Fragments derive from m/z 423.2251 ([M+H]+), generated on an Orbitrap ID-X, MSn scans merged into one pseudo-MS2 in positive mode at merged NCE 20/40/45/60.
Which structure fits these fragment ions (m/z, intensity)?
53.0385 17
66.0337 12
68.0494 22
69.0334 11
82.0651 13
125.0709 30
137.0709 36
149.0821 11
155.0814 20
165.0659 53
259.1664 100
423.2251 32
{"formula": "C21H26N8O2", "fragments": "259.1664 C13H19N6+; 165.0659 C8H9N2O2+; 137.0709 C7H9N2O+; 125.0709 C6H9N2O+; 68.0494 C4H6N+", "smiles": "c12ccc(N3CC4CN(C(=O)Cn5cnc(C)c(C)c5=O)CC4C3)nn1c(CC)nn2"}
